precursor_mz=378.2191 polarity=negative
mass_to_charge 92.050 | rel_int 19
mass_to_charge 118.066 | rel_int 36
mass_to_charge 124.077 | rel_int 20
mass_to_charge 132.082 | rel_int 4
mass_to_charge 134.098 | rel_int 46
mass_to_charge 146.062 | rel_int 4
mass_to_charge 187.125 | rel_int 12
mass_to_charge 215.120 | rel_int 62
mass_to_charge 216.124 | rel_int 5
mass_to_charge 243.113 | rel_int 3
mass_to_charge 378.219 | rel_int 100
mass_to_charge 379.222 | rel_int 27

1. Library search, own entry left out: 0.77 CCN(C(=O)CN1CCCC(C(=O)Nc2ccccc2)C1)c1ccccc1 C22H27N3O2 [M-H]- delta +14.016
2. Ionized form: [M-H]-
3. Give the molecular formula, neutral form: C23H29N3O2
4. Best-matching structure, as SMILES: CC(C)N(C(=O)CN1CCCC(C(=O)Nc2ccccc2)C1)c1ccccc1
5. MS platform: Bruker timsTOF Pro 2
6. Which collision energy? stepped 20/40/60 eV
7. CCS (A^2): 189.2
